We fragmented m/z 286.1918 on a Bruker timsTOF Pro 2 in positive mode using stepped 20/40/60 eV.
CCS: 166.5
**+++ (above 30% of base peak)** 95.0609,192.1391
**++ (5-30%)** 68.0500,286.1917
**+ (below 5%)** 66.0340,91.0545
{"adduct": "[M+H]+", "neutral_mass": "285.1841", "precursor_ion": "C17H24N3O+", "fragments": "192.1391 C12H18NO+, 95.0609 C5H7N2+, 68.0500 C4H6N+", "diagnostic_ions": "91.0545 = benzyl/tropylium", "formula": "C17H23N3O", "rdbe": "8", "groups": "secondary amine; benzene ring; pyrazole", "smiles": "Cc1n[nH]cc1CNCC1CCCOC1c1ccccc1", "name": "[(3-methyl-1H-pyrazol-4-yl)methyl][(2-phenyloxan-3-yl)methyl]amine"}
